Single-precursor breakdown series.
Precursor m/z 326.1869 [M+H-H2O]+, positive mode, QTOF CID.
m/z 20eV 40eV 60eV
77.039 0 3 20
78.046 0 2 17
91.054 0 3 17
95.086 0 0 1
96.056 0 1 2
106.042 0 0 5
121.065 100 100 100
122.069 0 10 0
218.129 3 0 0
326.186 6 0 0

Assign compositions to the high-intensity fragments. 121.065 C8H9O+, 91.054 C7H7+, 78.046 C6H6+, 77.039 C6H5+. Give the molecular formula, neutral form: C19H25N3O3. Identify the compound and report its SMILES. Cc1noc(C)c1C(C)NC(=O)N1CCOC(Cc2ccccc2)C1.
